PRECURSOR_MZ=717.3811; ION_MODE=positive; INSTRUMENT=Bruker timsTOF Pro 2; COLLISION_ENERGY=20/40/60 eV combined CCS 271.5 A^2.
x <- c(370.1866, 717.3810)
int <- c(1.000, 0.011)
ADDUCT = [2M+Na]+
FORMULA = C17H25N5O3
PRECURSOR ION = C34H50N10NaO6+
